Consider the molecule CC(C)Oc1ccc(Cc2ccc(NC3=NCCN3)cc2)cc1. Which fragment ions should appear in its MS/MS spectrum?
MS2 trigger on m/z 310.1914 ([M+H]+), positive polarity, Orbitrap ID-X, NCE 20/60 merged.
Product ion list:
44.0496,16%[C2H6N+] 107.0492,41%[C7H7O+] 160.0872,3%[C9H10N3+] 161.0950,25% 162.1028,16%[C9H12N3+] 174.1029,8%[C10H12N3+] 175.1108,15% 212.1075,10% 238.1344,8%[C15H16N3+] 239.1425,2%
266.1292,42%[C16H16N3O+] 267.1369,10%[C16H17N3O+] 268.1449,39%[C16H18N3O+] 310.1913,100%[C19H24N3O+]
